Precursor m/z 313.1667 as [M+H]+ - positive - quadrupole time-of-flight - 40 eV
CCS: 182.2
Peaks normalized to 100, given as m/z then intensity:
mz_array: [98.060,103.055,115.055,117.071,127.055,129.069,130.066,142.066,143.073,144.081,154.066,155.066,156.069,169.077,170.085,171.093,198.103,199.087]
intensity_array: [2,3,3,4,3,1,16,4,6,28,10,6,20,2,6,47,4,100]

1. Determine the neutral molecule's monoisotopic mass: 312.1586
2. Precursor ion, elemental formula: C17H21N4O2+
3. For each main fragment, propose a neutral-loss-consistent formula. 199.087 C12H11N2O+; 171.093 C11H11N2+; 156.069 C10H8N2+; 144.081 C10H10N+; 130.066 C9H8N+
4. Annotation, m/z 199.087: C12H11N2O+
5. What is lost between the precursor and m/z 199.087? C5H10N2O
6. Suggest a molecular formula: C17H20N4O2
7. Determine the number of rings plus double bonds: 10
8. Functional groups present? amide; lactam; benzene ring; pyrazole
9. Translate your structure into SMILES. Cc1ccc(C(=O)NC2(C)CCNC2=O)cc1-c1cnn(C)c1
